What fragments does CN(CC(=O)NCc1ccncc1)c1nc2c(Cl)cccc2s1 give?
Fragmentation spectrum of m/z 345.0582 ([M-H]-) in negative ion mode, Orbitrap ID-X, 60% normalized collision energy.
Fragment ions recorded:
ABUNDANT, >30%: m/z 131.991 / 167.967 / 181.970 / 196.994
LESS ABUNDANT, 5-30%: m/z 57.975
